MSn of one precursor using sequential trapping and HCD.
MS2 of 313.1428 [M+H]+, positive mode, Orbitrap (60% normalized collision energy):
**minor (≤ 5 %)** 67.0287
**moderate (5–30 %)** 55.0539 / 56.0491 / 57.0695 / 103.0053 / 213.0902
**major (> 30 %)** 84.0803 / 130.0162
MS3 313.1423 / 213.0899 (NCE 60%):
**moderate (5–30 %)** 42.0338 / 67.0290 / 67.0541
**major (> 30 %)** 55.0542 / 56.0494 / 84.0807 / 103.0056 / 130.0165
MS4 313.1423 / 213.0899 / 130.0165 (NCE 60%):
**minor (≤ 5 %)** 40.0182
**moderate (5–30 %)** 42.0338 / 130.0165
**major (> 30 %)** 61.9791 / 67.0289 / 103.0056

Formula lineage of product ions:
C14H22ClN4O2+, minus C5H8O2 gives C9H14ClN4+, minus C5H9N gives C4H5ClN3+
Q: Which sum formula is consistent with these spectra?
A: C14H21ClN4O2
Q: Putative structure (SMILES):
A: CC(C)(C)OC(=O)N1CCC(Nc2cc(Cl)ncn2)CC1
